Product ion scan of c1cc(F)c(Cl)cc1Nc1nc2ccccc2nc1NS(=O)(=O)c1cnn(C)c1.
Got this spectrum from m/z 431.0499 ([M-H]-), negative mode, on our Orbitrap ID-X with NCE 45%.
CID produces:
{"peaks": [[431.049,19],[287.050,4],[286.040,24],[285.034,100],[259.031,13],[258.023,7],[250.065,13],[145.007,44],[144.001,10],[81.045,4]]}
